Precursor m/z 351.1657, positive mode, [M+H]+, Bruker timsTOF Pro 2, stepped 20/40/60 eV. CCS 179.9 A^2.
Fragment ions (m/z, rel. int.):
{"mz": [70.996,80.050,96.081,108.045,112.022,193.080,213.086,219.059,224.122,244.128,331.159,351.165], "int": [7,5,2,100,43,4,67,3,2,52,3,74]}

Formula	C17H23FN4OS
Smiles	FC1CC(CN(C)C(=O)c2cc[nH]c2C)N(Cc2csc(C)n2)C1
